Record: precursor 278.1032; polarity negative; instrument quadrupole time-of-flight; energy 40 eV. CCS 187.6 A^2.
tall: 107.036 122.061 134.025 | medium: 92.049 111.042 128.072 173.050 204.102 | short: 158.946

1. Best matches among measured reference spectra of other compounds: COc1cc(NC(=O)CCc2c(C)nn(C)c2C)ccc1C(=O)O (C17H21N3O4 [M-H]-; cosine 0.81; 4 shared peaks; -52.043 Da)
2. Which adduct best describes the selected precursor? [M-H]-
3. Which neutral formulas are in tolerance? C14H17NO5 (-0.7 ppm), C10H13F4N5 (-0.8 ppm), C9H18ClN5O3 (+2.4 ppm), C8H18N5O4P (+3.0 ppm); 20 CHNOPSFCl formulas within 10 ppm
4. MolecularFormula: C14H17NO5
5. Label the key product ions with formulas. 134.025 C7H4NO2-; 122.061 C7H8NO-; 92.049 C6H6N-
6. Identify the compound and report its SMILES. COc1cc(NC(=O)C2CCC(C)O2)ccc1C(=O)O
